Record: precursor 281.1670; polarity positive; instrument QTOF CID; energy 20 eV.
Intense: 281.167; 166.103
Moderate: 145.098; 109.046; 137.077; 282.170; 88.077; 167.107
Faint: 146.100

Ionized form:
[M+H]+
Molecular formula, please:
C15H21FN2O2
Title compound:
2-{[1-(2-fluorophenyl)propan-2-yl]amino}-1-(morpholin-4-yl)ethan-1-one
What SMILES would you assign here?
CC(Cc1ccccc1F)NCC(=O)N1CCOCC1
